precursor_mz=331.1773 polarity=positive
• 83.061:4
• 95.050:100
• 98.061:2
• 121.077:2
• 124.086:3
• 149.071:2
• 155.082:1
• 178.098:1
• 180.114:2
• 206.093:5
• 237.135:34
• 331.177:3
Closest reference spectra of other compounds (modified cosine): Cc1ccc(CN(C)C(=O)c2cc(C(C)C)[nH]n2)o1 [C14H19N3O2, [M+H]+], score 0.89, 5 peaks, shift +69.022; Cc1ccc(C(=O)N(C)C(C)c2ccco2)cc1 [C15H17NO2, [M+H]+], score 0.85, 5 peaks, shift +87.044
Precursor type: [M+H]+
Enter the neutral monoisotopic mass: 330.1692
Candidate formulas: C17H22N4O3 (+2.5 ppm), C15H19FN8 (-5.0 ppm), C11H23N8O2P (+5.6 ppm); 39 CHNOPSFCl formulas within 10 ppm
Molecular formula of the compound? C17H22N4O3
Assign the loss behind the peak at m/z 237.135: C6H6O
What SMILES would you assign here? Cc1ccc(CN(C)C(=O)C2CC(=O)N(C)C2c2nccn2C)o1
Instrument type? Bruker timsTOF Pro 2
CE: 20/40/60 eV combined
Collision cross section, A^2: 178.8
